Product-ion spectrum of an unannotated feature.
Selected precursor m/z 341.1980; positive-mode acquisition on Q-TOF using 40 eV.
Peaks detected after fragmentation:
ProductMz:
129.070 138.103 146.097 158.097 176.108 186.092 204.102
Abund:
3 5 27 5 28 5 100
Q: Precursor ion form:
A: [M+H]+
Q: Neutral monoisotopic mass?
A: 340.1899
Q: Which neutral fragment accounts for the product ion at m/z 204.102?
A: C7H11N3
Q: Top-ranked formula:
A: C19H24N4O2
Q: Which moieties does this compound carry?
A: carboxylic acid, tertiary amine, benzene ring, pyrrolidine
Q: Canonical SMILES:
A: O=C(O)C1(c2ccccc2)CCN(Cc2nnc3n2CCCCC3)C1
